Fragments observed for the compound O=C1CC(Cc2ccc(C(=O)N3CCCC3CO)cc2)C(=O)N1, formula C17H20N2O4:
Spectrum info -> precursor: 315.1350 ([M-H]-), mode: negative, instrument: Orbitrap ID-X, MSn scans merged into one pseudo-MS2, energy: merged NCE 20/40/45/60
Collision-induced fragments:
m/z: 315.1346 | height: 100; m/z: 96.0090 | height: 35; m/z: 119.0503 | height: 28; m/z: 41.9983 | height: 22; m/z: 91.0553 | height: 14; m/z: 218.1186 | height: 11; m/z: 135.0451 | height: 11; m/z: 134.0611 | height: 7.
